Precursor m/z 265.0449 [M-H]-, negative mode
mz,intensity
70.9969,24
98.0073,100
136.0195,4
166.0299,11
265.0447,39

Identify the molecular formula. C12H11FN2O2S. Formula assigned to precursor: C12H10FN2O2S-. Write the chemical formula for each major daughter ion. 98.0073 C4H4NS-. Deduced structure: s1cnc(C)c1C(=O)Nc1ccc(F)c(OC)c1. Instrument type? Bruker timsTOF Pro 2. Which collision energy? 20 eV. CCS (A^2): 158.5.
